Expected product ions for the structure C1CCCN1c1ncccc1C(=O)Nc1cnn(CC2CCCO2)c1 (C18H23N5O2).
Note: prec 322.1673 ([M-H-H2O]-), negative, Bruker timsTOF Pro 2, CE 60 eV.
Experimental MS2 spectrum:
mass_to_charge: [132.057, 104.051, 65.015, 92.026, 103.043, 91.031, 163.124, 131.050, 82.041, 105.046, 102.035, 78.034]
y: [100, 42, 17, 15, 12, 11, 11, 8, 5, 4, 3, 3]
